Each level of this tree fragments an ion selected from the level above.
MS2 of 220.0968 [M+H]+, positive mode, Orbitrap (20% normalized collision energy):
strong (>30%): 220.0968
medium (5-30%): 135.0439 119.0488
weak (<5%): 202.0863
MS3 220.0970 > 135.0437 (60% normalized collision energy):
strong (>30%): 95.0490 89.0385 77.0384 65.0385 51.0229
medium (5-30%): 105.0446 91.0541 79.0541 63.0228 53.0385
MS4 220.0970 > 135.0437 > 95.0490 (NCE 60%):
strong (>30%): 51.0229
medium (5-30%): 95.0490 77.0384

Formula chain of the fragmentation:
C12H14NO3+ -(C4H7NO)-> C8H7O2+ -(C2O)-> C6H7O+
Formula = C12H13NO3
Smiles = O=C(O)c1cccc(CN2CCCC2=O)c1
